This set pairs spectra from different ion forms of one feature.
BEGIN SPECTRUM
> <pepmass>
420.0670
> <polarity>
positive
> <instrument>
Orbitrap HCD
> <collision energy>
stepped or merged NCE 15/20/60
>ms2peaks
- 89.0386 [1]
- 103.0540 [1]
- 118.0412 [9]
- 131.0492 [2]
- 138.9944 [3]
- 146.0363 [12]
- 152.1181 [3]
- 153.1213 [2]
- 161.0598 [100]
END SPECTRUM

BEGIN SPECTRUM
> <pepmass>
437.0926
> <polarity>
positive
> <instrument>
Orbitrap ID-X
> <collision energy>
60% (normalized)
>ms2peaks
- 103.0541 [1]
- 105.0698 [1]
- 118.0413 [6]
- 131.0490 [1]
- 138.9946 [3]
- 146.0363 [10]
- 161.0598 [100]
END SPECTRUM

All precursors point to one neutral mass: 419.0597 from 420.0670 as [M+H]+, 419.0588 from 437.0926 as [M+NH4]+.
FORMULA: C20H18ClNO5S
FRAGMENTS: from the [M+NH4]+ precursor, 161.0598 C10H9O2+
SMILES: COc1cccc2cc(CNC(=O)C3(S(=O)(=O)c4ccc(Cl)cc4)CC3)oc12
